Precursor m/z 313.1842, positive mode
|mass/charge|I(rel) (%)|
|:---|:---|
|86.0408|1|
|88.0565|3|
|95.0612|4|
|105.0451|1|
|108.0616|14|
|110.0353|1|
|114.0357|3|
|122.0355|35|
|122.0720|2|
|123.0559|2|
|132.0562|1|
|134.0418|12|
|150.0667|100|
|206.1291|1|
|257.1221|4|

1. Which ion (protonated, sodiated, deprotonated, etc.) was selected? [M+H]+
2. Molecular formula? C15H22F2N4O
3. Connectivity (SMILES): CCC(C)n1ncc(NC(=O)N2CCC(F)(F)C2)c1C1CC1
4. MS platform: Bruker timsTOF Pro 2
5. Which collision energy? 40 eV
6. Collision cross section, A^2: 176.2
